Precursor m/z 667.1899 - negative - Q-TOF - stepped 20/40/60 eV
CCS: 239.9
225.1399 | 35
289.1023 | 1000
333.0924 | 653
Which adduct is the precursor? [2M-H]-. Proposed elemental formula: C16H18N2O4S. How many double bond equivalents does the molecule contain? 9. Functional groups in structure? carboxylic acid; sulfonamide; benzene ring; pyridine; piperidine. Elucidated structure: O=C(O)CC1CCCCN1S(=O)(=O)c1cccc2cnccc12.
